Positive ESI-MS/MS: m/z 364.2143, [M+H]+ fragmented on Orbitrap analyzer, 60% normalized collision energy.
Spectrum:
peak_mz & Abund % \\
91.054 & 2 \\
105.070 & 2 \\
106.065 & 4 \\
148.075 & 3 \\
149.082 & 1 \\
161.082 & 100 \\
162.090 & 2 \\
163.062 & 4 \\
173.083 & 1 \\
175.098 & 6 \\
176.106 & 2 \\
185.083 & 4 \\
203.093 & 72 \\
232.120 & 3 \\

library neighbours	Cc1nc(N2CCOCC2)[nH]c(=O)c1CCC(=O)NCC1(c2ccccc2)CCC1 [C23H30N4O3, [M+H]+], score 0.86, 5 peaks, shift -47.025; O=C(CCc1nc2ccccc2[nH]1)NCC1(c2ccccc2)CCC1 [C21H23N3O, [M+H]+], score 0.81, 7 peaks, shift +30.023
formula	C21H25N5O
fragments	203.093 C10H11N4O+, 185.083 C10H9N4+, 175.098 C9H11N4+, 161.082 C8H9N4+, 106.065 C7H8N+
smiles	Cc1nc2ncnn2c(C)c1CCC(=O)N1CC(C)(C)C1c1ccccc1
